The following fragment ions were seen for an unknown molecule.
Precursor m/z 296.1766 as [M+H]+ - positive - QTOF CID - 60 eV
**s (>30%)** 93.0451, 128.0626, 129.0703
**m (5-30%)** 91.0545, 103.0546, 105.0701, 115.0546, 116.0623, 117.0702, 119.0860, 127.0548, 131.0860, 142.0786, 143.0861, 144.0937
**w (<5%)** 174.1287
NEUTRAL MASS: 295.1685
PRECURSOR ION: C18H22N3O+
FRAGMENTS: 144.0937 C11H12+, 129.0703 C10H9+, 128.0626 C10H8+, 119.0860 C9H11+, 93.0451 C5H5N2+
DIAGNOSTIC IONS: 91.0545 = benzyl/tropylium
FORMULA: C18H21N3O
RDBE: 10
GROUPS: amide; benzene ring; pyrrolidine
SMILES: Cc1ccc(C2CCCN2C(=O)c2nccnc2C)cc1C
